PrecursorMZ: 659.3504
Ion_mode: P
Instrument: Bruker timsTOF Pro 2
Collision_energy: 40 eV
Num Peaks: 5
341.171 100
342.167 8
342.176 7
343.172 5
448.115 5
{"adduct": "[2M+Na]+", "formula": "C15H22N6O2", "fragments": "341.171 C15H22N6NaO2+"}
